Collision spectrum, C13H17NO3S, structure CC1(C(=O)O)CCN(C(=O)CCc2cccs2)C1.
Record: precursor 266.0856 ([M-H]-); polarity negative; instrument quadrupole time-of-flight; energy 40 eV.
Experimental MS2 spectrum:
|m/z|intensidade|
|-----|-----|
|154.0330|0.04|
|153.0243|0.02|
|150.0927|0.09|
|128.0722|1.00|
|120.0444|0.09|
|111.0280|0.87|
|109.0125|0.02|
|109.0098|0.03|
|82.9965|0.15|
|82.0298|0.58|
Ion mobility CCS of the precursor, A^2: 166.6
